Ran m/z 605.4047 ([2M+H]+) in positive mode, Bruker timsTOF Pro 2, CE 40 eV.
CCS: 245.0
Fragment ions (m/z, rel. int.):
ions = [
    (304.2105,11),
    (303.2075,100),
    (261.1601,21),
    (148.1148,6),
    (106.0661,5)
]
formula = C18H26N2O2
smiles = CC(C)Nc1cccc(CNC(=O)C2(C)CC3CCC2O3)c1
name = 2-methyl-N-({3-[(propan-2-yl)amino]phenyl}methyl)-7-oxabicyclo[2.2.1]heptane-2-carboxamide
